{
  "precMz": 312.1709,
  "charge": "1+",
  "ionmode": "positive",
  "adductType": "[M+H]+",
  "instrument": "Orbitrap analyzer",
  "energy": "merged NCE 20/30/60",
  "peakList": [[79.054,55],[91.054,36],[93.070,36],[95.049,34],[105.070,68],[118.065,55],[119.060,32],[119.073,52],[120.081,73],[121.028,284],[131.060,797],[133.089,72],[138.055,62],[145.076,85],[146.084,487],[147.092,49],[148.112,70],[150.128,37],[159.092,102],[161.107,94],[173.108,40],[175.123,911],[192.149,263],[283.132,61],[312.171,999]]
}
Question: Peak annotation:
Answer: 175.123 C11H15N2+; 146.084 C9H10N2+; 131.060 C8H7N2+
Question: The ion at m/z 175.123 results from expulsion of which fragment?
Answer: C7H7NO2
Question: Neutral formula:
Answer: C18H21N3O2
Question: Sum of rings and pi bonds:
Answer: 10
Question: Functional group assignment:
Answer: amide, phenol, aniline nitrogen, benzene ring
Question: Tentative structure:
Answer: CCN(CC)c1ccc(C=NNC(=O)c2ccc(O)cc2)cc1
